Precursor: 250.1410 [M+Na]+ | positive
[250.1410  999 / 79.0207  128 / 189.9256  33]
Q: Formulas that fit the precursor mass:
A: C12H21NO3 (-1.6 ppm)
Q: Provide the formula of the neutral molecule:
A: C12H21NO3
Q: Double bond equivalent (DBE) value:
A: 3
Q: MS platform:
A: Orbitrap ID-X
Q: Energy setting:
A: NCE 30
